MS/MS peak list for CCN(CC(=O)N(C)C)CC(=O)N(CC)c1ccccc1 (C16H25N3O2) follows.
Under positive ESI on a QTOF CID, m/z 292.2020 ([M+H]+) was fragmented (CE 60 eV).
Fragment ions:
strong (>30%): 106.0654 [C7H8N+] 134.0969 [C9H12N+]
medium (5-30%): 72.0808 [C4H10N+] 77.0386 [C6H5+] 79.0539 [C6H7+] 91.0542 [C7H7+] 119.0724 [C8H9N+] 120.0449 [C7H6NO+]
weak (<5%): 70.0650 [C4H8N+] 86.0601 [C4H8NO+] 92.0495 [C6H6N+] 93.0573 [C6H7N+] 104.0498 [C7H6N+] 118.0652 [C8H8N+] 120.0802 [C8H10N+] 134.0600 [C8H8NO+]
